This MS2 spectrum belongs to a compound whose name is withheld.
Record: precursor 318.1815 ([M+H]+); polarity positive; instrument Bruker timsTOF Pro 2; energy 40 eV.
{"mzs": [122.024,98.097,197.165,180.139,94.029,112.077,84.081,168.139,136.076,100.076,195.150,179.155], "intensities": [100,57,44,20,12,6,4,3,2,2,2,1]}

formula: C17H23N3O3
name: 1-{[1-(6-hydroxypyridine-3-carbonyl)piperidin-4-yl]methyl}piperidin-2-one
smiles: O=C1CCCCN1CC1CCN(C(=O)c2ccc(O)nc2)CC1
